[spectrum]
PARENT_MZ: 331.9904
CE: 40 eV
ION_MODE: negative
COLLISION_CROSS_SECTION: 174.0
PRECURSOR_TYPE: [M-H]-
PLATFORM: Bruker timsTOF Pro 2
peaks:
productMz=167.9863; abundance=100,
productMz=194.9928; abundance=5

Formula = C14H8ClN3O3S
Smiles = O=c1oc2cc(Cl)ccc2n1Cc1nc(-c2cccs2)no1
Name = 6-chloro-3-{[3-(thiophen-2-yl)-1,2,4-oxadiazol-5-yl]methyl}-2,3-dihydro-1,3-benzoxazol-2-one
